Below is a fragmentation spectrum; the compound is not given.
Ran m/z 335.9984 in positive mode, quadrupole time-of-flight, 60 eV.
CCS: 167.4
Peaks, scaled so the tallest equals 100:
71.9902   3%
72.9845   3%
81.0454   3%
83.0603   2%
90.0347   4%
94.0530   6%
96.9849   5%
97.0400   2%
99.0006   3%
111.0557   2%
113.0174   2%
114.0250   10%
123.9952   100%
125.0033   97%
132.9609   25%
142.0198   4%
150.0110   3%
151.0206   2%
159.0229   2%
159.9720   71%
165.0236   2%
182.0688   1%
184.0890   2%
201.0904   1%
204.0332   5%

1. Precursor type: [M+H]+
2. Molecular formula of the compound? C11H11Cl2N3O3S
3. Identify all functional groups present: sulfone, alcohol, pyridine, imidazole, aryl chloride
4. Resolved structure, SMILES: Cn1c(CO)cnc1S(=O)(=O)Cc1ncc(Cl)cc1Cl
